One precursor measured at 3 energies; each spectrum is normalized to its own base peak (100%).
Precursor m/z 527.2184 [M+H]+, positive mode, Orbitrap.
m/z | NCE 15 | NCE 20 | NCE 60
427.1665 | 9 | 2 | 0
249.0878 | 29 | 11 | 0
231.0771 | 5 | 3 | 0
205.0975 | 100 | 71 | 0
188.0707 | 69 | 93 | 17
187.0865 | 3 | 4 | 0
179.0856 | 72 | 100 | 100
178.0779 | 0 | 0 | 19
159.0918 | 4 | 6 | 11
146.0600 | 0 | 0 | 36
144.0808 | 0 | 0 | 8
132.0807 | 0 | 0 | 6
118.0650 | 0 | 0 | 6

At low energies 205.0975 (C11H13N2O2+) dominates the spectrum; 179.0856 (C14H11+) does so at high energies.
{"fragments": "249.0878 C12H13N2O4+, 205.0975 C11H13N2O2+, 188.0707 C11H10NO2+, 179.0856 C14H11+, 178.0779 C14H10+, 159.0918 C10H11N2+, 146.0600 C9H8NO+", "formula": "C31H30N2O6", "class": "Benzenoids > Fluorenes", "name": "Fmoc-D-Trp(Boc)-OH", "smiles": "CC(C)(C)OC(=O)n1cc(CC(NC(=O)OCC2c3ccccc3-c3ccccc32)C(=O)O)c2ccccc21"}
